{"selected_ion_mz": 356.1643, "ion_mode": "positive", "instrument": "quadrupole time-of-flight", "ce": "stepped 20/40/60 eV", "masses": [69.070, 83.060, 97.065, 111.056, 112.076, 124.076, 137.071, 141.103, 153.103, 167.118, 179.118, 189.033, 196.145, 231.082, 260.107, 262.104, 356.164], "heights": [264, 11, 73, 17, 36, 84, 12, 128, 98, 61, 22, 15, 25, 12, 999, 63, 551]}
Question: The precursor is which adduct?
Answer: [M+H]+
Question: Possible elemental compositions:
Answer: C16H25N3O4S (+1.3 ppm), C18H27Cl2N3 (-3.3 ppm), C21H22FNO3 (-3.8 ppm), C16H28ClF2NOS (+6.2 ppm); 56 CHNOPSFCl formulas within 10 ppm
Question: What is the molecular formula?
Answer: C16H25N3O4S
Question: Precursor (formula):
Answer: C16H26N3O4S+
Question: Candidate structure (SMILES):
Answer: CC(C)c1cc(CNS(=O)(=O)C2CN(C(=O)C3CCCC3)C2)on1
